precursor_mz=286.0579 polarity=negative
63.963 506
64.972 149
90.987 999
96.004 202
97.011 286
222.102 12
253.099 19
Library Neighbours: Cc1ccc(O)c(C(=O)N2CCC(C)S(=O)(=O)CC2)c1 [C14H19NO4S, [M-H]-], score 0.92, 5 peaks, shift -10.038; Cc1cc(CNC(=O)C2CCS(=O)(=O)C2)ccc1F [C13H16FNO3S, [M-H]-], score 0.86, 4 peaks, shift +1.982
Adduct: [M-H]-
Formula: C12H17NO3S2
Smiles: CC(Cc1cccs1)NC(=O)C1CCS(=O)(=O)C1
Name: 1,1-dioxo-N-[1-(thiophen-2-yl)propan-2-yl]-1lambda6-thiolane-3-carboxamide
Instrument: Bruker timsTOF Pro 2
Collision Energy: 40 eV
Ccs: 165.6
